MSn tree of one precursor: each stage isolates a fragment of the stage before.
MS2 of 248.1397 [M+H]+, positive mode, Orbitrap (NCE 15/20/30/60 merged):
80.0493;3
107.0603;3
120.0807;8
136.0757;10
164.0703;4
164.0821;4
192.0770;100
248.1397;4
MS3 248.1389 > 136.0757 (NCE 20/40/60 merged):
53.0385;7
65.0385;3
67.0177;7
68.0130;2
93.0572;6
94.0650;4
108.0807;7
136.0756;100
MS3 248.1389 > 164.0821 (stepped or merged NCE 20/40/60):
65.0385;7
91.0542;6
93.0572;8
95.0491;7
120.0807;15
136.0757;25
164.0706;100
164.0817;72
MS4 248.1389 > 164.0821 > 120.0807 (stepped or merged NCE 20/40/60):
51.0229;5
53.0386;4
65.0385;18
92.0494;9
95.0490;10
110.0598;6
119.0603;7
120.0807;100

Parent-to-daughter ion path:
C13H18N3O2+ -(C5H8O)-> C8H10N3O+ -(N2O)-> C8H10N+
Question: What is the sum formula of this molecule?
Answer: C13H17N3O2
Question: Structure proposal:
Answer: C(C)(C)(C)n1nc(C)c2c(C(=O)O)cc(C)nc21
